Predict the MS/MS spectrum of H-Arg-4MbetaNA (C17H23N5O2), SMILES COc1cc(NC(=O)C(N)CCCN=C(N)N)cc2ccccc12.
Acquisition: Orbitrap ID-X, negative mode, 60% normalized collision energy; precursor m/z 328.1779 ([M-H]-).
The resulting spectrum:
LARGE (30-100%): 157.053, 184.040
MEDIUM (5-30%): 41.998, 172.076
SMALL (0-5%): 41.014, 130.042
